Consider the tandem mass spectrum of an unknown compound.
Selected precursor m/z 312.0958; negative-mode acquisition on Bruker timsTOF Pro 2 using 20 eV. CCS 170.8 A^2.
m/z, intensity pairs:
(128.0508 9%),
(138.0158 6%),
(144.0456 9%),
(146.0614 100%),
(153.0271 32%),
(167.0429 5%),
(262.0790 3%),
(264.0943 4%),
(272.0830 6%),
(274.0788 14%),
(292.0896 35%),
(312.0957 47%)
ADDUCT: [M-H]-
FORMULA: C17H13F2N3O
SMILES: N#Cc1cc(F)c(NCC2CC(=O)Nc3ccccc32)c(F)c1
